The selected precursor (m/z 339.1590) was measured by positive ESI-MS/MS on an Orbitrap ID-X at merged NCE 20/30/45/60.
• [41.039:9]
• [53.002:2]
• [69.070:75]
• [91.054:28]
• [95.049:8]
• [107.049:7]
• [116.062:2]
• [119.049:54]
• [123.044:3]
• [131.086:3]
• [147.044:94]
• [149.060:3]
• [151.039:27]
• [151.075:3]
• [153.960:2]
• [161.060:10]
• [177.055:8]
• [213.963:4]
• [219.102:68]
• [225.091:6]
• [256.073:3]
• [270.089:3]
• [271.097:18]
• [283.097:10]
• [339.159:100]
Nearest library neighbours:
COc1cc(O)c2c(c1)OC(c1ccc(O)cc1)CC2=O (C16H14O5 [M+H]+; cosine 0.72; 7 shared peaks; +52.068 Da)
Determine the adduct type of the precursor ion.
[M+H]+
Q: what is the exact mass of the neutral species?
338.1518
Give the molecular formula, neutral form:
C21H22O4
Which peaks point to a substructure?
91.054 = benzyl/tropylium, 69.070 = prenyl cation
Which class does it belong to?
Flavans
Natural-product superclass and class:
Shikimates and Phenylpropanoids > Flavonoids > Flavanones
Any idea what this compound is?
Bavachinin
What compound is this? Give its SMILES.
COc1cc2c(cc1CC=C(C)C)C(=O)CC(c1ccc(O)cc1)O2
From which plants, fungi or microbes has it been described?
Cullen corylifolium
